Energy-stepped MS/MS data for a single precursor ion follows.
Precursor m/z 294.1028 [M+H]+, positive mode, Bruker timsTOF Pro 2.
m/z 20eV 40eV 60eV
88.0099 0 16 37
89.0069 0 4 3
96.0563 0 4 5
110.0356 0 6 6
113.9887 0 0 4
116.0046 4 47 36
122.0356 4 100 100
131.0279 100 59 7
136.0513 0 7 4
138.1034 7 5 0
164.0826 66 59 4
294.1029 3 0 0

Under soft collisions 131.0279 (C4H7N2OS+) leads; under hard collisions 122.0356 (C5H4N3O+) leads.
Q: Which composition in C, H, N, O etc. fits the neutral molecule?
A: C12H15N5O2S
Q: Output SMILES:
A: COc1cnc(NC(=O)Nc2cc(C3CC3C)n[nH]2)s1
